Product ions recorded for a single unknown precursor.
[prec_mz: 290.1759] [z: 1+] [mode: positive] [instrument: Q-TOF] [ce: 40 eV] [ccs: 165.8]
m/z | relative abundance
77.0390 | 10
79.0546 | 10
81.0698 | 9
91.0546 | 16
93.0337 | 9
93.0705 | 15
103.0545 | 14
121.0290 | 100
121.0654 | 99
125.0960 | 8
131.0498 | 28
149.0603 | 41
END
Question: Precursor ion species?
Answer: [M+H]+
Question: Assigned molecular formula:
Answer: C17H23NO3
Question: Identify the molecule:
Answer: N-(2-cyclopropyl-3-methyloxolan-3-yl)-2-ethoxybenzamide
Question: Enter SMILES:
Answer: c1cccc(C(=O)NC2(C)CCOC2C2CC2)c1OCC
